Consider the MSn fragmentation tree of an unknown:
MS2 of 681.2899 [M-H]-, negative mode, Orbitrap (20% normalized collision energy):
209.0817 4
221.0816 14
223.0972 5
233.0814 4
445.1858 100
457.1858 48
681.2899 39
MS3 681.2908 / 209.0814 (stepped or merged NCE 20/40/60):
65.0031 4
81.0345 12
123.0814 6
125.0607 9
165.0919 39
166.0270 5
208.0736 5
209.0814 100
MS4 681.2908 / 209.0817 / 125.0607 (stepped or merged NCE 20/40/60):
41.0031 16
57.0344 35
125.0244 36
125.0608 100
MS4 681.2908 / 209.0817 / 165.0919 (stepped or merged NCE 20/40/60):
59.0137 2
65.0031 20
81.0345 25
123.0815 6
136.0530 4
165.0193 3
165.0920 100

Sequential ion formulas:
C37H45O12-, minus C26H32O8 gives C11H13O4-, minus C4H4O2 gives C7H9O2-
C37H45O12-, minus C26H32O8 gives C11H13O4-, minus CO2 gives C10H13O2-
Best-fit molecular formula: C37H46O12. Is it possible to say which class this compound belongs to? Diarylheptanoids / Linear diarylheptanoids. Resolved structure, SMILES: C(C)CC(=O)c1c(O)c(Cc2c(O)c(Cc3c(O)c(C)c(OC)c(C(=O)CCC)c3O)c(O)c(C(=O)C(C)CC)c2O)c(O)c(C)c1OC. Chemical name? Agrimol B.
